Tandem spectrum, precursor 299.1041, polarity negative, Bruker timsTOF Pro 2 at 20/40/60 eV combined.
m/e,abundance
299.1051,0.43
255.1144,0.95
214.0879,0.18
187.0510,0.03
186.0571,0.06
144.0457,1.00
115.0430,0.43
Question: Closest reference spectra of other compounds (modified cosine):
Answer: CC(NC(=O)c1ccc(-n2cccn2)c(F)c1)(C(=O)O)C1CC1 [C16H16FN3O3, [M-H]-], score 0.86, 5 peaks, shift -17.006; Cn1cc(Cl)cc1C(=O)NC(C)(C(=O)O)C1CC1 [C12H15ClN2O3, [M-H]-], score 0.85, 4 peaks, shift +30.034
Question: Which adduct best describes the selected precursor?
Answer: [M-H]-
Question: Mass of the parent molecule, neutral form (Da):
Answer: 300.1110
Question: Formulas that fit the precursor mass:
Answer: C16H16N2O4 (+1.2 ppm), C17H12N6 (-3.2 ppm), C12H23F2O2PS (-3.6 ppm), C14H21FN2S2 (-5.5 ppm), C14H15F3N2O2 (+9.4 ppm); 42 CHNOPSFCl formulas within 10 ppm
Question: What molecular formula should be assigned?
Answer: C16H16N2O4
Question: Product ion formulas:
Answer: 255.1144 C15H15N2O2-, 144.0457 C9H6NO-, 115.0430 C8H5N-
Question: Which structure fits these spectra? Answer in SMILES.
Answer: CC(NC(=O)c1ccc(-c2cnco2)cc1)(C(=O)O)C1CC1
Question: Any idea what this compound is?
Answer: 2-cyclopropyl-2-{[4-(1,3-oxazol-5-yl)phenyl]formamido}propanoic acid
